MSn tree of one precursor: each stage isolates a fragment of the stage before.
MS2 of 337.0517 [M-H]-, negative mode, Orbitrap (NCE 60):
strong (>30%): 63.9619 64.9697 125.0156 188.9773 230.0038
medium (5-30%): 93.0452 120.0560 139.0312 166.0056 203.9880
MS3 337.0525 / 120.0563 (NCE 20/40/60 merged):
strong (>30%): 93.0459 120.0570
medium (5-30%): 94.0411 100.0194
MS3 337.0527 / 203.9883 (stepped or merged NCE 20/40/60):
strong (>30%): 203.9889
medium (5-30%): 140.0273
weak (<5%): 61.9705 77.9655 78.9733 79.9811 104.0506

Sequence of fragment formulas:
C14H14ClN4O2S-, minus C8H8ClNO2S gives C6H6N3-
C14H14ClN4O2S-, minus C7H7N3 gives C7H7ClNO2S-
1. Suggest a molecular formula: C14H15ClN4O2S
2. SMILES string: Cc1ccc(S(=O)(=O)NC2CN(c3cnccn3)C2)cc1Cl
